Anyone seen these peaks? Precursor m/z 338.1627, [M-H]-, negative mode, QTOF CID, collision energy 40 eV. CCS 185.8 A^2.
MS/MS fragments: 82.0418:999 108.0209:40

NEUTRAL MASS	339.1695
PRECURSOR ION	C18H20N5O2-
FRAGMENTS	108.0209 C4H2N3O-, 82.0418 C3H4N3-
FORMULA	C18H21N5O2
RDBE	11
GROUPS	urea, benzene ring, pyrazole
SMILES	Cc1noc(C)c1CNC(=O)Nc1ccnn1CCc1ccccc1
